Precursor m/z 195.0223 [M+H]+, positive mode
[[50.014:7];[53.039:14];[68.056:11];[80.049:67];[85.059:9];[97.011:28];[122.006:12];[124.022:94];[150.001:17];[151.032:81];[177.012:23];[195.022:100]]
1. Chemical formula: C8H6N2O2S
2. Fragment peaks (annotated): 177.012 C8H5N2OS+; 151.032 C7H7N2S+
3. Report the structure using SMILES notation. O=C(O)c1ccc(-c2cn[nH]c2)s1
4. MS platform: Orbitrap ID-X, MSn scans merged into one pseudo-MS2
5. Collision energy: merged NCE 20/30/40/60
